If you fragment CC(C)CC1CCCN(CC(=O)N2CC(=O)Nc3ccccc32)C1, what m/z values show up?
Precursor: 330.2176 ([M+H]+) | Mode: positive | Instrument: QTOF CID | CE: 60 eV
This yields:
ProductMz	Intensity	label
79.0558	3	C6H7+
81.0709	10	C6H9+
82.0663	14	C5H8N+
83.0743	8	C5H9N+
83.0869	3	C6H11+
84.0821	31	C5H10N+
96.0818	7	C6H10N+
97.0893	7	C6H11N+
98.0972	15	C6H12N+
109.1024	18	C8H13+
112.1130	5	C7H14N+
126.1289	9	C8H16N+
133.0769	4	C8H9N2+
152.1430	3	C10H18N+
154.1595	100	C10H20N+
CCS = 187.9
